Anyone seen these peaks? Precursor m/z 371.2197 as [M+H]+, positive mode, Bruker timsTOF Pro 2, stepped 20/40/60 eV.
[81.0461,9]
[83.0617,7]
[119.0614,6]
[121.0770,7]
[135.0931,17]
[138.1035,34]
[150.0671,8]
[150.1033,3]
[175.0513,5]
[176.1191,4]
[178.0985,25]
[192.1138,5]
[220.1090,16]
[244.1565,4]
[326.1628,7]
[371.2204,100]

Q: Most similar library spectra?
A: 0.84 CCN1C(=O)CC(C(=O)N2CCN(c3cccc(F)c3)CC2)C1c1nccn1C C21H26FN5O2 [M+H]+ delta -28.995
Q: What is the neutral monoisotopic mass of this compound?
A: 370.2117
Q: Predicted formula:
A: C19H26N6O2
Q: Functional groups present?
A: amide; lactam; piperidine; imidazole; pyrazole
Q: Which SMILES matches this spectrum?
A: CCN1C(=O)CC(C(=O)N2CCC(c3cn[nH]c3)CC2)C1c1nccn1C
Q: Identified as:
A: (4S,5S)-1-ethyl-5-(1-methyl-1H-imidazol-2-yl)-4-[4-(1H-pyrazol-4-yl)piperidine-1-carbonyl]pyrrolidin-2-one
